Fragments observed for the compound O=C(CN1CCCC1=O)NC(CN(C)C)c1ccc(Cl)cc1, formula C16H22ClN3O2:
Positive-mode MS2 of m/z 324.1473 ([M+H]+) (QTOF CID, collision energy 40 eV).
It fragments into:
#m/z,интенсивность %
98.0601,95
137.0157,15
146.0968,20
147.1047,60
155.0263,17
167.0502,14
182.0736,100
Collision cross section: 177.3
